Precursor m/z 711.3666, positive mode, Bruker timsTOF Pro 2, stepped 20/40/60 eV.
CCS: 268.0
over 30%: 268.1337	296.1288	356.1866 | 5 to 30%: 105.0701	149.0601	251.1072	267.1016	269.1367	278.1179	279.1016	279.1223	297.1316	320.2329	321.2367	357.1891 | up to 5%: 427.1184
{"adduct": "[2M+H]+", "neutral_mass": "355.1784", "formula": "C21H25NO4", "fragments": "356.1866 C21H26NO4+; 296.1288 C18H18NO3+; 278.1179 C18H16NO2+; 268.1337 C17H18NO2+; 251.1072 C17H15O2+", "rdbe": "10", "smiles": "CC(C)OCc1cccc(CNC(=O)Cc2ccc3c(c2)OCCO3)c1"}
